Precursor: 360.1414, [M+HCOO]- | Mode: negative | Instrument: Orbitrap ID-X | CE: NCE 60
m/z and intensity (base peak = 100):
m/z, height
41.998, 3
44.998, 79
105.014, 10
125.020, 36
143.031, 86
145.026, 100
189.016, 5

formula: C16H20F3NO2
fragments: 145.026 C7H4F3-, 125.020 C7H3F2-, 105.014 C7H2F-, 41.998 CNO-
groups: amide; benzene ring; aryl fluoride
smiles: CC(C)(NC(=O)c1ccc(C(F)F)c(F)c1)C1CCOCC1
